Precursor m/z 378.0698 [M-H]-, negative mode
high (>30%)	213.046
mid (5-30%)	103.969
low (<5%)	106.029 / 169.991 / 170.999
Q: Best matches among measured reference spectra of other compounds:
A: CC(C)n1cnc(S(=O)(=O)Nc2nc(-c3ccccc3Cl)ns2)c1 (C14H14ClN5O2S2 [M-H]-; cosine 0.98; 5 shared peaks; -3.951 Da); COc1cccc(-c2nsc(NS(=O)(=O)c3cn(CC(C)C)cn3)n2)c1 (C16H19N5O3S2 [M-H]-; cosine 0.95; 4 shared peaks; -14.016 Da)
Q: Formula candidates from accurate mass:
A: C15H17N5O3S2 (-0.5 ppm), C13H22ClF3NO2PS (+5.6 ppm), C12H19Cl2N7OS (+5.8 ppm), C11H18F4N3O3PS (+7.4 ppm), C11H23ClFN3O4S2 (-8.4 ppm); 149 CHNOPSFCl formulas within 10 ppm
Q: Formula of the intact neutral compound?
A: C15H17N5O3S2
Q: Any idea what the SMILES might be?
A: COc1cccc(-c2nsc(NS(=O)(=O)c3cn(C(C)C)cn3)n2)c1
Q: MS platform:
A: Bruker timsTOF Pro 2
Q: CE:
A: 40 eV
Q: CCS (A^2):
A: 193.2
